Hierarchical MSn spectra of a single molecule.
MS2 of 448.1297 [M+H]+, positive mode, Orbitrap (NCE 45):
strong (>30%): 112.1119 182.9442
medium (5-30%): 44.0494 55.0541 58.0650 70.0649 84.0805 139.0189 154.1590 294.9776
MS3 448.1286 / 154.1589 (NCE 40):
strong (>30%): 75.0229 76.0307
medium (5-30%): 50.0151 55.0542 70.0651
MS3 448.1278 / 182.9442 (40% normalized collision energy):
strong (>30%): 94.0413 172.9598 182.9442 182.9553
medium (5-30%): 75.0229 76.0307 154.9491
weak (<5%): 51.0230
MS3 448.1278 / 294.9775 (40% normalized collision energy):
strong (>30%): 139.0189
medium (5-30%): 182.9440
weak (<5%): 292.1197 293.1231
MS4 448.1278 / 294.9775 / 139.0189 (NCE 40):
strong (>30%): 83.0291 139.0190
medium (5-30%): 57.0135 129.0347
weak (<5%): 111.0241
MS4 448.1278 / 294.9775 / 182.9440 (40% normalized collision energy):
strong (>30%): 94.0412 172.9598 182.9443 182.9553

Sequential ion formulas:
C23H28BrFNO2+, minus C13H8BrFO2 gives C10H20N+
C23H28BrFNO2+, minus C16H24FNO gives C7H4BrO+
C23H28BrFNO2+, minus C10H19N gives C13H9BrFO2+, minus C6H5Br gives C7H4FO2+
C23H28BrFNO2+, minus C10H19N gives C13H9BrFO2+, minus C6H5FO gives C7H4BrO+
1. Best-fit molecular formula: C23H27BrFNO2
2. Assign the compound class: Benzene and substituted derivatives / Benzophenones
3. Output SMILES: C=CCN(C)CCCCCCOc1ccc(C(=O)c2ccc(Br)cc2)c(F)c1
4. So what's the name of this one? Ro 48-8071
